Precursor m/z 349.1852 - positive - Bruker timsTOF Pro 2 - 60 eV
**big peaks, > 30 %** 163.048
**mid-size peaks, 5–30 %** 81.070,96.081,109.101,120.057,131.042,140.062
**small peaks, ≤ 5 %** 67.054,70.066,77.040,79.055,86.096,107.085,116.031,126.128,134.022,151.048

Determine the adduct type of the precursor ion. [M+H]+. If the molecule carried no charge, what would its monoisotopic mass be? 348.1773. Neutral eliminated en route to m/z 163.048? C9H18N2O2. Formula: C15H23F3N4O2. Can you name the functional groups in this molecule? urea; pyrazole; trifluoromethyl. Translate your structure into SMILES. c1(CNC(=O)NC2CC(C)(C)OC2(C)C)cn(C)nc1C(F)(F)F.
